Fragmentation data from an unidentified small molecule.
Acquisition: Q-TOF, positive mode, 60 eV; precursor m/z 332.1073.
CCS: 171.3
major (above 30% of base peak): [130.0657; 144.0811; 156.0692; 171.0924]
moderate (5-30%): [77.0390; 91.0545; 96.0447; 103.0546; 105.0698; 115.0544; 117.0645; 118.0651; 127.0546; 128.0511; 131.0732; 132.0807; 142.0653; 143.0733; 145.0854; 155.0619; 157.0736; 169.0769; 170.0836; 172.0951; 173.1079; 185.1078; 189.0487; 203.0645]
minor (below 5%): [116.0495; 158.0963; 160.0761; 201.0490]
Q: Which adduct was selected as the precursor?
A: [M+H]+
Q: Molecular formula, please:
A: C16H17N3O3S
Q: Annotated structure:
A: Cc1cc(CS(=O)(=O)c2nccn2-c2cccc(C)c2C)no1
